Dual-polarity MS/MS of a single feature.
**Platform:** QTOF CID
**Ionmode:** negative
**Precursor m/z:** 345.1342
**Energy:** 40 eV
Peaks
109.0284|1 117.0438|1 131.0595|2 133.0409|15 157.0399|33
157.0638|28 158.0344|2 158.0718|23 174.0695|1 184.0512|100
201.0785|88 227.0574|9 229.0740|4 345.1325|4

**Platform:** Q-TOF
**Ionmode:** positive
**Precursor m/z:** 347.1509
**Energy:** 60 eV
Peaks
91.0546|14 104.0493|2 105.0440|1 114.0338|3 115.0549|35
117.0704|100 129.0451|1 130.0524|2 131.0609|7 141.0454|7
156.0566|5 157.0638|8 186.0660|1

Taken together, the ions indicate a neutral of 346.1415 from 345.1342 as [M-H]-; 346.1436 from 347.1509 as [M+H]+.
1. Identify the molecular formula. C20H18N4O2
2. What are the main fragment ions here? from the [M-H]- precursor, 229.0740 C11H9N4O2-, 227.0574 C11H7N4O2-, 201.0785 C10H9N4O-, 184.0512 C10H6N3O-, 158.0718 C9H8N3-
3. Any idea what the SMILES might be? NC(=O)c1ccn(-c2ccc(NC(=O)C3CCc4ccccc43)cc2)n1
